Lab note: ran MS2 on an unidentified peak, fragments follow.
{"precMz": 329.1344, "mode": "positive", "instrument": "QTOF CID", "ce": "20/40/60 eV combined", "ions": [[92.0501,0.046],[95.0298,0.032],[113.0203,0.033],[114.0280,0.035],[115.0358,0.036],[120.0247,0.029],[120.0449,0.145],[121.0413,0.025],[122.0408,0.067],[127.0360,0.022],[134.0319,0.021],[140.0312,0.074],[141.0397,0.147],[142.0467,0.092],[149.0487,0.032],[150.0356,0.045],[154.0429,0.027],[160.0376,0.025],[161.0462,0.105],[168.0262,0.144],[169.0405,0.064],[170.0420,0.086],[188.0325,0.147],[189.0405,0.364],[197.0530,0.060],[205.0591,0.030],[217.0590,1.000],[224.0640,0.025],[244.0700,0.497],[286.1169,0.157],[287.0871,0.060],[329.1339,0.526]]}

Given [M+H]+, one obtains M = 329.1344 - 1.0073 = 328.1271 Da.
formula_candidates=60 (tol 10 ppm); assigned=C13H15F3N6O; error=+3.6 ppm; rdbe=8
Proposed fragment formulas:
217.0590 C9H8F3N2O+, loss of C4H8N4
188.0325 C8H5F3NO+, loss of C5H11N5
170.0420 C8H6F2NO+, loss of C5H10FN5
168.0262 C8H4F2NO+, loss of C5H12FN5
120.0449 C7H6NO+, loss of C6H10F3N5
Observed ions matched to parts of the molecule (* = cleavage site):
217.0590 *Cn1nc(C2CC2)cc(C(F)(F)F)c1=O
In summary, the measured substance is CCCn1nnnc1Cn1nc(C2CC2)cc(C(F)(F)F)c1=O, of composition C13H15F3N6O.
